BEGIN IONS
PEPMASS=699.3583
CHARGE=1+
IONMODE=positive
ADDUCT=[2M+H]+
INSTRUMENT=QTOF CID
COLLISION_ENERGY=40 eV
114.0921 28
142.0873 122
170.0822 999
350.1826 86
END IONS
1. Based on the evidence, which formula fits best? C16H23N5O4
2. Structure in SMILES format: Cn1cc(N2CCN(C(=O)CN3CCCCC(O)C3=O)CC2=O)cn1
3. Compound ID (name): 3-hydroxy-1-{2-[4-(1-methyl-1H-pyrazol-4-yl)-3-oxopiperazin-1-yl]-2-oxoethyl}azepan-2-one
